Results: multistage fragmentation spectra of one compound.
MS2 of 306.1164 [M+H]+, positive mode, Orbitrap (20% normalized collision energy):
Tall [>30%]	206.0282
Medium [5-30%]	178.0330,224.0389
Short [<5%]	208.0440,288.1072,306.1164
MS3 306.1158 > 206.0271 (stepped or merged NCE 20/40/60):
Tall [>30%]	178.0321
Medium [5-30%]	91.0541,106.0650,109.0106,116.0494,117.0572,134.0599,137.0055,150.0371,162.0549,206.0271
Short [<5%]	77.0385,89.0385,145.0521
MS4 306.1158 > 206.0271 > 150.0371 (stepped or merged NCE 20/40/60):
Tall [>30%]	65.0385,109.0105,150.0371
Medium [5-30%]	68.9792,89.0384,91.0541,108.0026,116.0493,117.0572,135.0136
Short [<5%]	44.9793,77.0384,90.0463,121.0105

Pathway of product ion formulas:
C16H20NO3S+ -(C6H12O)-> C10H8NO2S+ -(C2O2)-> C8H8NS+
{"formula": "C16H19NO3S", "smiles": "Cn1c(=O)c([S+]([O-])C2CCCCC2)c(O)c2ccccc21"}
